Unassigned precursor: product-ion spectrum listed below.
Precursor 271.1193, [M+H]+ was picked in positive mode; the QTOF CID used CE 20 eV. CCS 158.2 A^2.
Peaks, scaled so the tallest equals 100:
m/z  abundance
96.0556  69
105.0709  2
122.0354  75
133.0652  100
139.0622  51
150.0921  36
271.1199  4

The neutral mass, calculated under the [M+H]+ assumption, is 271.1193 - 1.0073 = 270.1120 Da.
Mass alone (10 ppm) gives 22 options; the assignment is C14H14N4O2, error +1.3 ppm, RDBE 10.
My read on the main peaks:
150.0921 C9H12NO+, loss of C5H3N3O
139.0622 C5H7N4O+, loss of C9H8O
133.0652 C9H9O+, loss of C5H6N4O
122.0354 C5H4N3O+, loss of C9H11NO
96.0556 C4H6N3+, loss of C10H9NO2
Interpreted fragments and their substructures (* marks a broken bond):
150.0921 *NC1c2ccccc2CC1O
139.0622 *NC(=O)Nc1cccnn1
133.0652 *C1c2ccccc2CC1O
122.0354 *C(=O)Nc1cccnn1
The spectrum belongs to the C14H14N4O2 compound O=C(Nc1cccnn1)NC1c2ccccc2CC1O.
This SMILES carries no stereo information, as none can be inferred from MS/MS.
